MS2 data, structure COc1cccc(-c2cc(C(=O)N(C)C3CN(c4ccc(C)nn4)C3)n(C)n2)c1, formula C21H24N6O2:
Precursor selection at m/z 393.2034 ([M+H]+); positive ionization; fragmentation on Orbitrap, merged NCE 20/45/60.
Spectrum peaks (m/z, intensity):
148.0866 100 C8H10N3+
393.2028 85 C21H25N6O2+
215.0815 16 C12H11N2O2+
146.0597 8
121.0757 6 C7H9N2+
122.0710 6 C6H8N3+
93.0445 5 C5H5N2+
80.0492 4 C5H6N+
